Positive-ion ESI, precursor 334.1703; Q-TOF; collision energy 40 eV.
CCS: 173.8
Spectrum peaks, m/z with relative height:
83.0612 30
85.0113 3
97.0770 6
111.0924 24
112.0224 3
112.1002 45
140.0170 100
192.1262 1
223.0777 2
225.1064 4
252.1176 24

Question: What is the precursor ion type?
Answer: [M+H]+
Question: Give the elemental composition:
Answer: C16H23N5OS
Question: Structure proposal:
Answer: CCc1ncsc1C(=O)N1CCN(CC)C(c2nccn2C)C1
